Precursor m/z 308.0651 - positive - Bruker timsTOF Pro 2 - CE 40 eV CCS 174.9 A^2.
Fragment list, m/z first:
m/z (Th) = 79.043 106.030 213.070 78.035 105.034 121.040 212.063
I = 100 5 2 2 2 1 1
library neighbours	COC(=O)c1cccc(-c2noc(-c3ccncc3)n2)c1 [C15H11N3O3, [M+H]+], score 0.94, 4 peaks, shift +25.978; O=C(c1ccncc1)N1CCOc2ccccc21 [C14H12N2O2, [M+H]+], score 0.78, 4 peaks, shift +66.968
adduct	[M+H]+
formula	C14H8F3N3O2
rdbe	11
smiles	Fc1ccc(OC(F)F)cc1-c1noc(-c2ccncc2)n1
